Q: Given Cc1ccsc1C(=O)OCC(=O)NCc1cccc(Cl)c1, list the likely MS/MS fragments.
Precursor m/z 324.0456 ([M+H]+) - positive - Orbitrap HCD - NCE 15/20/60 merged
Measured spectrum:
324.0457,30 = C15H15ClNO3S+
183.0108,43 = C8H7O3S+
125.0052,1000 = C6H5OS+
97.0103,72 = C5H5S+
86.0596,29
53.0383,51
